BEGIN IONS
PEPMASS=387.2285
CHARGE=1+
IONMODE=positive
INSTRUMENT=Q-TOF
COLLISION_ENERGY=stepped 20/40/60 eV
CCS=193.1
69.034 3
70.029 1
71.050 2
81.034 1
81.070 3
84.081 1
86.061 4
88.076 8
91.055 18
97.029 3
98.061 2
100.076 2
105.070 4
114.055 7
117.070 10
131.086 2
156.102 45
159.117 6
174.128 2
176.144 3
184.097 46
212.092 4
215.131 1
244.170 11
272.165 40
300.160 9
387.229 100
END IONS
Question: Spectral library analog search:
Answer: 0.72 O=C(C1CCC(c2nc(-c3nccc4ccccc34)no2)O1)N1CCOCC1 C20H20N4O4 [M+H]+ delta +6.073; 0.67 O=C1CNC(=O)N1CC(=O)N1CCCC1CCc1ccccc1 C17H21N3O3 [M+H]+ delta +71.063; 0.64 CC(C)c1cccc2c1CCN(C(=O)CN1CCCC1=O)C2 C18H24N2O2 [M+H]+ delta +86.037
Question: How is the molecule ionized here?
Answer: [M+H]+
Question: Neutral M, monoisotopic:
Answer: 386.2206
Question: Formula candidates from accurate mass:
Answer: C22H30N2O4 (+1.7 ppm), C12H31FN8O3S (-3.0 ppm), C12H34N8O2S2 (-8.8 ppm); 59 CHNOPSFCl formulas within 10 ppm
Question: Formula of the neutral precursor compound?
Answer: C22H30N2O4
Question: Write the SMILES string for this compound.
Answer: CC1(Cc2ccccc2)CCCN1C(=O)C1CCC(C(=O)N2CCOCC2)O1
